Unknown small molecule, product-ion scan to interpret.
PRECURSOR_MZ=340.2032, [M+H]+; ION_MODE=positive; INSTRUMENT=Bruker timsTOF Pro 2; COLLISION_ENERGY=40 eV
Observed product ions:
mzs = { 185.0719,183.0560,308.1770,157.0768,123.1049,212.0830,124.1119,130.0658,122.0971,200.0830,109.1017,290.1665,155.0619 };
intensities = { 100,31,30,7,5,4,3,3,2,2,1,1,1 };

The [M+H]+ assignment implies a neutral mass of 340.2032 - 1.0073 = 339.1959 Da.
There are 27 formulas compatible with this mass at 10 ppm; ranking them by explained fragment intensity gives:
C20H25N3O2 +3.7 ppm, 97%
C10H23F2N9O2 +4.9 ppm, 91%
C15H26ClN7 +6.2 ppm, 61%
C11H27FN7O2P +3.3 ppm, 24%
Top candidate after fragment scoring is C20H25N3O2 at +3.7 ppm with RDBE 10.
Formulas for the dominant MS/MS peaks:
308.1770 C19H22N3O+, loss of methanol (CH4O)
185.0719 C11H9N2O+, loss of C9H17NO
183.0560 C11H7N2O+, loss of C9H19NO
157.0768 C10H9N2+, loss of C10H17NO2
123.1049 C8H13N+, loss of C12H13N2O2
Cleavage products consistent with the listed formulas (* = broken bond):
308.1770 *Cc1c(C(=O)N2CCCC3CCCC32)cnn1-c1ccccc1
185.0719 *c1cnn(-c2ccccc2)c1COC
183.0560 *Cc1c(C(*)=O)cnn1-c1ccccc1
157.0768 *Cc1c(*)cnn1-c1ccccc1
Verdict: COCc1c(C(=O)N2CCCC3CCCC32)cnn1-c1ccccc1 (formula C20H25N3O2).
